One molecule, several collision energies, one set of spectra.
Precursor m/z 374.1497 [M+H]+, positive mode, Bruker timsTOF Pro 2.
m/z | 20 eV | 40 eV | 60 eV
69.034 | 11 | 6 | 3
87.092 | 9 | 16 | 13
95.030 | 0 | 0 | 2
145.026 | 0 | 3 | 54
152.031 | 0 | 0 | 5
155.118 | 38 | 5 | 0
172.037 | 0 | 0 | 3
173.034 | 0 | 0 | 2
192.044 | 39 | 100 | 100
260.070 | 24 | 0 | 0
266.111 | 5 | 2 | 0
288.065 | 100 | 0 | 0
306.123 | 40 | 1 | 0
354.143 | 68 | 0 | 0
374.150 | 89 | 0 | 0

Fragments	354.143 C17H19F3N3O2+; 306.123 C13H16F4N3O+; 192.044 C8H6F4N+; 155.118 C8H15N2O+; 145.026 C7H4F3+; 87.092 C4H11N2+; 69.034 C4H5O+
Formula	C17H19F4N3O2
Smiles	O=C(CNc1cc(C(F)(F)F)ccc1F)N1CCN(C(=O)C2CC2)CC1
